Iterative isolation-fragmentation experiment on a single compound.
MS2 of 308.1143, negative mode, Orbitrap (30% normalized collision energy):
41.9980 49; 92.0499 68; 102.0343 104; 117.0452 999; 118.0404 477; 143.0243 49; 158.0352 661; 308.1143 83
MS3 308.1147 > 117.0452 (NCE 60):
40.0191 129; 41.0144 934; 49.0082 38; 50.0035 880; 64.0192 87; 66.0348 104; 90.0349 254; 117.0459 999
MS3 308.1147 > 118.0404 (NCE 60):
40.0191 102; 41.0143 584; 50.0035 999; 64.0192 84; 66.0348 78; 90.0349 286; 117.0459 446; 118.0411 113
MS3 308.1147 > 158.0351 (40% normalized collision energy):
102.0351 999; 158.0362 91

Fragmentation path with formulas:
C16H14N5O2- -(C9H9N3O2)-> C7H5N2-
C16H14N5O2- -(C10H10N2O2)-> C6H4N3-
C16H14N5O2- -(C8H10N2O)-> C8H4N3O-
1. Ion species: [M-H]-
2. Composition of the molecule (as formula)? C16H15N5O2
3. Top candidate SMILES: COc1ccccc1C=NNC(=O)Cn1nc2ccccc2n1
4. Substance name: 2-(2H-benzotriazol-2-yl)-N'-[(E)-(2-methoxyphenyl)methylidene]acetohydrazide
